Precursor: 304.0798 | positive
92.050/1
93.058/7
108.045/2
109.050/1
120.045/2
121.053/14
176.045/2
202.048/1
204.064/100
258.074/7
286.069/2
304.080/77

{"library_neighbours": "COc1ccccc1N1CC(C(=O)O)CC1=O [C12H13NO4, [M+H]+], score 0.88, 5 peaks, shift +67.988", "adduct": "[M+H]+", "formula": "C13H12F3NO4", "precursor_ion": "C13H13F3NO4+", "fragments": "258.074 C12H11F3NO2+, 204.064 C9H9F3NO+", "neutral_losses": "CH2O2 (formic acid (or H2O + CO)) to 258.074", "smiles": "O=C(O)C1CC(=O)N(c2ccc(OCC(F)(F)F)cc2)C1", "instrument": "Bruker timsTOF Pro 2", "collision_energy": "stepped 20/40/60 eV", "ccs": "167.0"}
